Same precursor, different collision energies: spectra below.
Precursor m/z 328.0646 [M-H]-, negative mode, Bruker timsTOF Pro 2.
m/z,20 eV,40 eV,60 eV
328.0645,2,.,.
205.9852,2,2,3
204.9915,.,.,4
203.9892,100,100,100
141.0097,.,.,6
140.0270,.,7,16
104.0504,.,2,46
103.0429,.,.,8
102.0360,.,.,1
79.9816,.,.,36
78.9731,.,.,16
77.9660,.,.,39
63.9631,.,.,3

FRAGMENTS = 203.9892 C7H7ClNO2S-; 79.9816 H2NO2S-; 77.9660 NO2S-
FORMULA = C12H16ClN5O2S
NAME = 3-chloro-N-{[5-(dimethylamino)-4H-1,2,4-triazol-3-yl]methyl}-4-methylbenzene-1-sulfonamide
SMILES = Cc1ccc(S(=O)(=O)NCc2nnc(N(C)C)[nH]2)cc1Cl
